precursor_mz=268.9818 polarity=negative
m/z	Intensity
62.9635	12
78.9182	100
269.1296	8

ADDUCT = [M-H]-
FORMULA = C11H11BrO3
DIAGNOSTIC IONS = 78.9182 = bromide
SMILES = O=C(O)CC1(c2cccc(Br)c2)COC1
INSTRUMENT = Orbitrap ID-X
COLLISION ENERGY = NCE 30%
